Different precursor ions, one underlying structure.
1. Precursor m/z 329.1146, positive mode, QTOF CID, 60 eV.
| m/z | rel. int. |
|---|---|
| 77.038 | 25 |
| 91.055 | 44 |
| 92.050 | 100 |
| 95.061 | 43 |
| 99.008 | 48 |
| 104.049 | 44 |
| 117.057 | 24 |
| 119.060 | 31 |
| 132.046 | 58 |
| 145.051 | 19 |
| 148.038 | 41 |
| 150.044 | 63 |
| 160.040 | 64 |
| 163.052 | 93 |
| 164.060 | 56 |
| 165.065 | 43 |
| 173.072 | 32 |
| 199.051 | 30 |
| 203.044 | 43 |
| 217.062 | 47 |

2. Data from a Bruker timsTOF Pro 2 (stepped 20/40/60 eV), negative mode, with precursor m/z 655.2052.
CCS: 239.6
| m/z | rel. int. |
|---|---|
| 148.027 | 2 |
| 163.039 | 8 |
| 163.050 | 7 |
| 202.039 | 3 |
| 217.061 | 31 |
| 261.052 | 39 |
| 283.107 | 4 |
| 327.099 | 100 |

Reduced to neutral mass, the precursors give 328.1073 from 329.1146 as [M+H]+; 328.1062 from 655.2052 as [2M-H]-.
Identify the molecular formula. C17H16N2O5. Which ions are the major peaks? from the [M+H]+ precursor, 163.052 C8H7N2O2+; 160.040 C9H6NO2+; 150.044 C7H6N2O2+; 132.046 C8H6NO+; 92.050 C6H6N+. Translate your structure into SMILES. Cn1c(=O)oc2cc(NC(=O)C3C4C=CC(C4)C3C(=O)O)ccc21.
